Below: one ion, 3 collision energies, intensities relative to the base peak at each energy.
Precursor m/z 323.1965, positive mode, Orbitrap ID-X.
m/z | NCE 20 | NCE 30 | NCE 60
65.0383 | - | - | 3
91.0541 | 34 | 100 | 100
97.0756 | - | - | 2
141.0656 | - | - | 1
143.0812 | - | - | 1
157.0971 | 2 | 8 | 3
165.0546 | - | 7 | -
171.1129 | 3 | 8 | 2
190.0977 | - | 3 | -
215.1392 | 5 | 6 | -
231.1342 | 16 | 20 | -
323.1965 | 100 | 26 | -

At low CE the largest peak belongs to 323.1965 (C17H27N2O4+); by high CE, 91.0541 (C7H7+) is largest.
{"adduct": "[M+H]+", "formula": "C17H26N2O4", "smiles": "CCOC(=O)N1CCN(CC(O)COCc2ccccc2)CC1"}
